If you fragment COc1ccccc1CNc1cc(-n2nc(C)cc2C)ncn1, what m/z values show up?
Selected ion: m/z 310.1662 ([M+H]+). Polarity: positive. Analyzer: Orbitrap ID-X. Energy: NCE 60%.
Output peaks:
- +++, above 30% of base peak: 91.0539 [C7H7+] / 121.0645 [C8H9O+]
- ++, 5-30%: 93.0695 [C7H9+] / 109.0644 [C7H9O+] / 119.0600
- +, below 5%: 65.0382 [C5H5+] / 95.0487 [C6H7O+] / 107.0488 [C7H7O+] / 202.1084 [C10H12N5+]
